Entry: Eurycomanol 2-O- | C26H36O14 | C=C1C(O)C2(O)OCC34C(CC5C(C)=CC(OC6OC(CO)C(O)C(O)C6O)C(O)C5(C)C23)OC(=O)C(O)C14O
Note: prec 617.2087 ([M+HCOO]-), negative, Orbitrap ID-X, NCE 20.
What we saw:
high (over 30%): 125.024 463.199 507.190 553.196 571.206
mid (5 to 30%): 99.045 509.204
